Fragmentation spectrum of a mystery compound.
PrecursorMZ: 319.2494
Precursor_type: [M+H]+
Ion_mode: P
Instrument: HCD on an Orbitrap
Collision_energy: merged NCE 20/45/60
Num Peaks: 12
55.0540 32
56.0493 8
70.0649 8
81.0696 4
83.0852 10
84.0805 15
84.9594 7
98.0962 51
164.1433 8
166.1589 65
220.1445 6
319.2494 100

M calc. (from [M+H]+): 319.2494 - 1.0073 = 318.2421 Da
My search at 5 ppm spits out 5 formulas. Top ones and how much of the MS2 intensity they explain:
C18H30N4O +0.5 ppm, 97%
C18H38S2 +2.0 ppm, 19%
C15H31FN4O2 -3.1 ppm, 90%
C16H35N2O2P -4.7 ppm, 90%
In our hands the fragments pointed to C18H30N4O: +0.5 ppm, RDBE 6.
The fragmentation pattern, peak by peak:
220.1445 C12H18N3O+, loss of C6H13N
166.1589 C11H20N+, loss of C7H11N3O
164.1433 C11H18N+, loss of C7H13N3O
98.0962 C6H12N+, loss of C12H19N3O
84.0805 C5H10N+, loss of C13H21N3O; tetrahydropyridinium (piperidine type)
83.0852 C6H11+, loss of C12H20N4O
70.0649 C4H8N+, loss of C14H23N3O
56.0493 C3H6N+, loss of C15H25N3O
55.0540 C4H7+, loss of C14H24N4O
Which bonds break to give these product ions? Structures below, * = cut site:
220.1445 *CCC(CC*)Nc1cc(C)nc(COC)n1
166.1589 *C1CCN(CC2CCCC2)CC1
164.1433 *C1CCN(CC2CCCC2)CC1
84.0805 *C1CCN(*)CC1
Formula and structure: C18H30N4O; COCc1nc(C)cc(NC2CCN(CC3CCCC3)CC2)n1
